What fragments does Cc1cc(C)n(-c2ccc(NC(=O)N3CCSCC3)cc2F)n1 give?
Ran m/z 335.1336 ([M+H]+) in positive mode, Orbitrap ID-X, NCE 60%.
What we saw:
strong (>30%): 232.088 192.057
medium (5-30%): 176.038 163.067 149.064 148.056 171.055 191.062 217.065 164.051 151.030 136.056
